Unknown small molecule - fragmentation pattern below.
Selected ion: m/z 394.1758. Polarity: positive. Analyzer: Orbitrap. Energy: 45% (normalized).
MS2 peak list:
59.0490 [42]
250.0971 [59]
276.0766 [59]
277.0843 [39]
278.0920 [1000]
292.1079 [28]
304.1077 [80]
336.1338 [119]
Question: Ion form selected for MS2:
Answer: [M+H]+
Question: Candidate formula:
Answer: C22H23N3O4
Question: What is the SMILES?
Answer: C#Cc1cccc(Nc2ncnc3cc(OCCOC)c(OCCOC)cc23)c1
Question: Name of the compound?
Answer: Erlotinib
